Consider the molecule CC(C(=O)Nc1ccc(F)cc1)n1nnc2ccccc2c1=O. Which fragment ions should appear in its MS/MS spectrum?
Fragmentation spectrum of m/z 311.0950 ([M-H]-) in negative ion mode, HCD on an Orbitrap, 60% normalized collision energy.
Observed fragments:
> 131.037 : 100
> 132.032 : 91
> 146.035 : 56 C7H4N3O-
> 90.034 : 48 C6H4N-
> 118.029 : 48 C7H4NO-
> 133.040 : 22
> 41.998 : 20 CNO-
> 44.998 : 5
> 144.045 : 3 C9H6NO-
